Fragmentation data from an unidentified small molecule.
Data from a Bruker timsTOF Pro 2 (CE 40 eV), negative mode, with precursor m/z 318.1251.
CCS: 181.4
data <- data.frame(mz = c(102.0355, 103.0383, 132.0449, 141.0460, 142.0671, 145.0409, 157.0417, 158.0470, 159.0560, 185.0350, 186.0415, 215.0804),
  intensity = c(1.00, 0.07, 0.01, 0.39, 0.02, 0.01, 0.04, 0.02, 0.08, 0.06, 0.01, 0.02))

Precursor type [M-H]-; M(neutral) = 318.1251 + 1.0073 = 319.1324 Da.
My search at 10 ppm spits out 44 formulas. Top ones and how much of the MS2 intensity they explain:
C19H17N3O2 +0.9 ppm, 100%
C16H18FN3O3 -2.6 ppm, 100%
C12H14FN9O +5.8 ppm, 100%
Equal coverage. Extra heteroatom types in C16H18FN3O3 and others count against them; C19H17N3O2 stands (+0.9 ppm, RDBE 13).
Observed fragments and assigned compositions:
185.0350 C10H5N2O2-, loss of C9H11N
159.0560 C9H7N2O-, loss of C10H9NO
157.0417 C9H5N2O-, loss of C10H11NO
141.0460 C9H5N2-, loss of C10H11NO2
102.0355 C7H4N-, loss of C12H12N2O2
Fragment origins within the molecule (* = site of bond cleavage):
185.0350 *C(=O)CNC(=O)c1ccc(C#N)cc1
159.0560 *CNC(=O)c1ccc(C#N)cc1
157.0417 *CNC(=O)c1ccc(C#N)cc1
102.0355 *c1ccc(C#N)cc1
The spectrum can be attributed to 2-[(4-cyanophenyl)formamido]-N-(1-phenylcyclopropyl)acetamide, C19H17N3O2, N#Cc1ccc(C(=O)NCC(=O)NC2(c3ccccc3)CC2)cc1.
